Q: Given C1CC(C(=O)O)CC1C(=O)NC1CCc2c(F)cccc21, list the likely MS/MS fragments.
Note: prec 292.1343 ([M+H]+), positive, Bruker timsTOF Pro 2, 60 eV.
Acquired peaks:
<mz_array>69.070 83.028 89.038 89.041 94.065 95.050 109.045 112.075 115.055 133.046 135.061</mz_array>
<intensity_array>13 4 2 2 3 5 61 7 100 72 84</intensity_array>
<annotation>"C5H9+" "" "C7H5+" "" "C6H8N+" "" "C7H6F+" "C6H10NO+" "C9H7+" "C9H6F+" "C9H8F+"</annotation>
Ion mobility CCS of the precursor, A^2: 168.8
